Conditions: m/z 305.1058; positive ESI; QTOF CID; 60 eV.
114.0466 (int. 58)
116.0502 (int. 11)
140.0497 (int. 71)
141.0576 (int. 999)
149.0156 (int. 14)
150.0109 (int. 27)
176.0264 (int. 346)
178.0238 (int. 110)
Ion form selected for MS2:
[M+H]+
If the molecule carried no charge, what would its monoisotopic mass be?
304.0979
Possible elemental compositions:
C8H19Cl2FN6O (+1.3 ppm), C16H17ClN2O2 (+2.2 ppm), C15H17N2O3P (+2.8 ppm), C8H15F3N4O5 (-3.1 ppm); 54 CHNOPSFCl formulas within 10 ppm
MolecularFormula:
C16H17ClN2O2
Formula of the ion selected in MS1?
C16H18ClN2O2+
How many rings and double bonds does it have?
9
Which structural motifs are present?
carboxylic acid, tertiary amine, benzene ring, pyridine, piperidine, aryl chloride
Enter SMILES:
O=C(O)C1CCCCN1Cc1ccc(Cl)c2cccnc12
